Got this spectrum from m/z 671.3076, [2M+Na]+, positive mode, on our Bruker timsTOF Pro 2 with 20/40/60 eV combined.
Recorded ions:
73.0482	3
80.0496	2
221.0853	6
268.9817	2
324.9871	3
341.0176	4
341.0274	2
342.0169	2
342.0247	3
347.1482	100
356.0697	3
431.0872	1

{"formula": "C18H20N4O2", "precursor_ion": "C36H40N8NaO4+", "rdbe": "11", "smiles": "CN1CCC(NC(=O)c2ccccc2NCc2cccnc2)C1=O", "name": "N-(1-methyl-2-oxopyrrolidin-3-yl)-2-{[(pyridin-3-yl)methyl]amino}benzamide"}
